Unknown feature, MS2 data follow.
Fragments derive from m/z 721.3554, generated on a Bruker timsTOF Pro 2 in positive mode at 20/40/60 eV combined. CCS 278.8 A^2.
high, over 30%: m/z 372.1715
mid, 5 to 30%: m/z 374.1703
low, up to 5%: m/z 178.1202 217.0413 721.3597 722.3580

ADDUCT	[2M+Na]+
FORMULA	C18H27N3O2S
SMILES	O=C(NC(c1ncc(C)s1)C1CC1)N1CCC(C2CCCO2)CC1
